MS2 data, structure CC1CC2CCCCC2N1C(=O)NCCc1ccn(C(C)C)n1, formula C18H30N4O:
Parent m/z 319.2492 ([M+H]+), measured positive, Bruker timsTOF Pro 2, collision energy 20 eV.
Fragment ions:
123.1177(2) "C9H15+"
138.0673(20) "C6H8N3O+"
140.1445(65) "C9H18N+"
166.1234(30) "C10H16NO+"
180.1140(100) "C9H14N3O+"
319.2497(71) "C18H31N4O+"
